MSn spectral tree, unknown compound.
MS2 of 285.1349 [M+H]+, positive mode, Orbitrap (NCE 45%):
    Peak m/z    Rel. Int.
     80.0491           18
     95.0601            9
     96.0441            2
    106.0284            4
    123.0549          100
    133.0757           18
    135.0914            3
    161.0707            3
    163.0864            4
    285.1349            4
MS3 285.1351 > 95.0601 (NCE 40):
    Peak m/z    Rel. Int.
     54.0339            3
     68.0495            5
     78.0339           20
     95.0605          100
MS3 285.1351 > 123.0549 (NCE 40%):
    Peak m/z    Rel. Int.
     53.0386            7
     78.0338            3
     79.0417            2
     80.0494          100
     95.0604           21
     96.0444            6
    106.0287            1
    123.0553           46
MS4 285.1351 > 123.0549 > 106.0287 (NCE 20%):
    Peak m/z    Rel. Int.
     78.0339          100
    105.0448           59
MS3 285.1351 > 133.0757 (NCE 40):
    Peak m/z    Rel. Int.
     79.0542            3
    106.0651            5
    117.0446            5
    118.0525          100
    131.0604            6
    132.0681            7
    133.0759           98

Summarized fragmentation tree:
C15H17N4O2+ -(C10H10N2O2)-> C5H7N2+
C15H17N4O2+ -(C9H10N2O)-> C6H7N2O+ -(H3N)-> C6H4NO+
C15H17N4O2+ -(C7H8N2O2)-> C8H9N2+
formula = C15H16N4O2
smiles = O=C(NC1(c2ncccn2)CCOCC1)c1ccncc1
